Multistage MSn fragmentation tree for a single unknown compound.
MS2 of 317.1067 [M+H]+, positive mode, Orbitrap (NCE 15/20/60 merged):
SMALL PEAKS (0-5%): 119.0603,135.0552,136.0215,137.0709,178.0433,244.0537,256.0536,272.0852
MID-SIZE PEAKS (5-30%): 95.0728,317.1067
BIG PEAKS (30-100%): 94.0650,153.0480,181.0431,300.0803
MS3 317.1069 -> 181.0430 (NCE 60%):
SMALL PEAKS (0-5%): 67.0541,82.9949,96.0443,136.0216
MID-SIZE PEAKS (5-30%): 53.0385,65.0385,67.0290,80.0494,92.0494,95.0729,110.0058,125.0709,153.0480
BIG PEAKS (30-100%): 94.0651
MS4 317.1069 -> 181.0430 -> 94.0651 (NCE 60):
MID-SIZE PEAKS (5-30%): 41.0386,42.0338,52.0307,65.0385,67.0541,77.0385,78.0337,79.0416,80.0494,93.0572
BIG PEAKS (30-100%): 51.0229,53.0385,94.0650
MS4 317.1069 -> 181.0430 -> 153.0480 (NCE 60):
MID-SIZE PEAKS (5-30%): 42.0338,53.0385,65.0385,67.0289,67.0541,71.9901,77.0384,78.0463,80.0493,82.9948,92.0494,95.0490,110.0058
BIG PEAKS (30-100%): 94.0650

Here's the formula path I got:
C15H17N4O2S+ -(C7H8N2O)-> C8H9N2OS+ -(C2HNOS)-> C6H8N+
C15H17N4O2S+ -(C7H8N2O)-> C8H9N2OS+ -(CO)-> C7H9N2S+
Molecular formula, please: C15H16N4O2S
Assigned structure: Cc1cc(C)nc(SCC(=O)Nc2oc(C)c(C)c2C#N)n1
